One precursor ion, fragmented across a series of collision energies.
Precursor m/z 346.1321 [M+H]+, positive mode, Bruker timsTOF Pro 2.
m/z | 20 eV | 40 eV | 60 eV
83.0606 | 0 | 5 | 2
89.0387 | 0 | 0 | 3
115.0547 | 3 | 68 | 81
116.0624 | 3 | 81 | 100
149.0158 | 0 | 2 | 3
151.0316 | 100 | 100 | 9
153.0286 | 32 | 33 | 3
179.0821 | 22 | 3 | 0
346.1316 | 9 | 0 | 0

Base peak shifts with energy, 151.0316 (C9H8Cl+) first, then 116.0624 (C9H8+) at the top of the ramp.
Q: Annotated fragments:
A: 179.0821 C9H11N2O2+; 151.0316 C9H8Cl+; 116.0624 C9H8+; 115.0547 C9H7+
Q: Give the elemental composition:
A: C18H20ClN3O2
Q: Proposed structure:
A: O=C(CCCc1nc(C2CC2)no1)N1CCC1c1ccc(Cl)cc1
